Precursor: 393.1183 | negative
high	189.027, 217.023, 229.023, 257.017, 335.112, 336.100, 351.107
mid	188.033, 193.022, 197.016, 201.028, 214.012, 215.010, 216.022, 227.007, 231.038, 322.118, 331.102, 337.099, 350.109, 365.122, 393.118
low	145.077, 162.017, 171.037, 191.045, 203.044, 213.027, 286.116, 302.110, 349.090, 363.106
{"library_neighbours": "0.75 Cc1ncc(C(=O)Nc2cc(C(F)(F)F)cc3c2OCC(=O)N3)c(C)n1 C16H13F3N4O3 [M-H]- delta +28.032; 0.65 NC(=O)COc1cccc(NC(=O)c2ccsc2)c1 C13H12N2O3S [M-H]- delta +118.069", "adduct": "[M-H]-", "formula": "C18H17F3N4O3", "smiles": "Cc1ncc(C(=O)Nc2cc(C(F)(F)F)cc3c2OCC(=O)N3)c(C(C)C)n1", "instrument": "Bruker timsTOF Pro 2", "collision_energy": "40 eV", "ccs": "202.4"}
